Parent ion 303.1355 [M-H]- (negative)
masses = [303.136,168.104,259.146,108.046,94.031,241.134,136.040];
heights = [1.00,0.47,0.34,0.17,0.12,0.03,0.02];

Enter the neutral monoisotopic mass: 304.1423. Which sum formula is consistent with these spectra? C16H20N2O4. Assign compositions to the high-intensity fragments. 259.146 C15H19N2O2-; 168.104 C9H14NO2-; 108.046 C6H6NO-; 94.031 C5H4NO-. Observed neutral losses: CO2 (carbon dioxide) to 259.146. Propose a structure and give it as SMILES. O=C(O)C1CC2CCCCC2N1C(=O)Cn1ccccc1=O. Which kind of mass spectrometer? Bruker timsTOF Pro 2. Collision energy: 20 eV. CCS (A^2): 174.7.
